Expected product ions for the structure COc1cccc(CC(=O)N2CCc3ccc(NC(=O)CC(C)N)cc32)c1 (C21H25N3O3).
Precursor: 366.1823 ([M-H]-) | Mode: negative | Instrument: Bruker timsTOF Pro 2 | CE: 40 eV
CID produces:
(107.0502, 3); (131.0615, 3); (132.0216, 4); (133.0770, 100); (147.0454, 35); (173.0719, 2); (216.1142, 4); (218.1304, 33); (281.1303, 18)
